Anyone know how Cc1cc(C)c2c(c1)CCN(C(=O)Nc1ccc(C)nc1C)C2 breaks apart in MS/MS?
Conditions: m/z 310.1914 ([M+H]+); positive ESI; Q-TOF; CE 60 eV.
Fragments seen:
149.0713/100 <C8H9N2O+>
121.0763/43 <C7H9N2+>
80.0497/7
94.0653/7 <C6H8N+>
105.0451/5 <C6H5N2+>
106.0654/4 <C7H8N+>
148.0637/4 <C8H8N2O+>
93.0575/4 <C6H7N+>
CCS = 184.6
